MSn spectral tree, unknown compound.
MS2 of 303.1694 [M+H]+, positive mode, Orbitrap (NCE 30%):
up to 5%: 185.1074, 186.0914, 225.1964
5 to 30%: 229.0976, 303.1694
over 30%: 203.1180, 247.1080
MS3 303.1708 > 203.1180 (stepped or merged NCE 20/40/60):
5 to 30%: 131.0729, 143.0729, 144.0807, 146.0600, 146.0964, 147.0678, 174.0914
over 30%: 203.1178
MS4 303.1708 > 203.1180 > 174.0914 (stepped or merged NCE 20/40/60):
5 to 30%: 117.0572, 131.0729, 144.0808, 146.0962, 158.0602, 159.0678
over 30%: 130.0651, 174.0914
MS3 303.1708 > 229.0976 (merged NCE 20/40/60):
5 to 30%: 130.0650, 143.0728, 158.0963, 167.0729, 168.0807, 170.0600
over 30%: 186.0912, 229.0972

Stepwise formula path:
C17H23N2O3+ -(C5H8O2)-> C12H15N2O+ -(CH3N)-> C11H12NO+
C17H23N2O3+ -(C4H10O)-> C13H13N2O2+
- MolecularFormula: C17H22N2O3
- Elucidated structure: C(=O)(OC(C)(C)C)N1CCC2(CC1)Cc1ncccc1C2=O
